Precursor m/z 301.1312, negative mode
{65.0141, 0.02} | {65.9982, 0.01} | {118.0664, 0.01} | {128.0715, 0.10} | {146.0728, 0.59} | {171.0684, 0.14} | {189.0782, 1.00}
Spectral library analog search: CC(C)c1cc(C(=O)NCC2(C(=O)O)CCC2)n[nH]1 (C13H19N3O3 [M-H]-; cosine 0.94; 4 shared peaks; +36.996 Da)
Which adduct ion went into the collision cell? [M-H]-
Formula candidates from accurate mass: C15H18N4O3 (+1.9 ppm), C13H20F2N4S (+2.7 ppm), C13H23N2O4P (-3.5 ppm); 32 CHNOPSFCl formulas within 10 ppm
What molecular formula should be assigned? C15H18N4O3
Product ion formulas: 189.0782 C9H9N4O-; 171.0684 C9H7N4-; 146.0728 C8H8N3-
Rings/DBs: 9
Connectivity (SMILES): c1c(C)nc2c(C(=O)NC3CCCC3C(=O)O)cnn2c1C
Instrument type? Bruker timsTOF Pro 2
Collision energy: 40 eV
CCS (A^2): 169.2
